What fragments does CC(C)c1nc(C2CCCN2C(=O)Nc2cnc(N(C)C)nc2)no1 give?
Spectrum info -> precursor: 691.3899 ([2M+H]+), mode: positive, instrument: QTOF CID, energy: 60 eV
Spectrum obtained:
71.071:20 165.076:100 165.081:35 182.130:14
Ion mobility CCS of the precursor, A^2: 264.4
